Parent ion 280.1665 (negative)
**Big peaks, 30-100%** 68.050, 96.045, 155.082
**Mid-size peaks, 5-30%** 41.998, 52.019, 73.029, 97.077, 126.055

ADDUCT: [M-H]-
FORMULA: C14H23N3O3
RDBE: 5
SMILES: O=C1COC2(CCN(C(=O)NC3CCCCC3)CC2)N1
INSTRUMENT: Orbitrap ID-X
COLLISION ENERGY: NCE 60%
